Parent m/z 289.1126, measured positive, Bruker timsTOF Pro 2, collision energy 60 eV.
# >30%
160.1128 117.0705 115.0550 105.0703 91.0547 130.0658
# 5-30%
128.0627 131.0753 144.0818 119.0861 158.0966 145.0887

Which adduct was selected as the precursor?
[M+H]+
Candidate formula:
C14H16N4OS
Please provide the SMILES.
c1ccc2c(c1)CCN(C(C)C(=O)Nc1nncs1)C2
